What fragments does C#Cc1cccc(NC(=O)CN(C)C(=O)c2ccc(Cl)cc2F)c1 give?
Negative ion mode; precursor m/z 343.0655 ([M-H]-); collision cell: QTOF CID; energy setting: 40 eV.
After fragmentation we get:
213.068 0.04 "C12H9N2O2-", 198.043 0.43 "C11H6N2O2-", 185.070 0.03 "C11H9N2O-", 180.022 0.31 "C9H7ClNO-", 164.998 0.18 "C8H4ClNO-", 164.050 0.04, 144.045 0.05 "C9H6NO-", 142.030 0.10 "C9H4NO-", 128.992 1.00 "C6H3ClF-", 116.051 0.45 "C8H6N-", 108.985 0.45 "C6H2Cl-"
Ion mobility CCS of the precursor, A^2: 182.5
